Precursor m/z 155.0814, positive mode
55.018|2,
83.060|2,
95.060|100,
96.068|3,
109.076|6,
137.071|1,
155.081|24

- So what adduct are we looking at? [M+H]+
- Give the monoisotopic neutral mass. 154.0742
- Give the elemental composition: C7H10N2O2
- Proposed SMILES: Cn1nccc1CCC(=O)O
- Known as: 3-(1-methyl-1H-pyrazol-5-yl)propanoic acid
- Which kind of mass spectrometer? Orbitrap ID-X
- Energy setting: 30% (normalized)
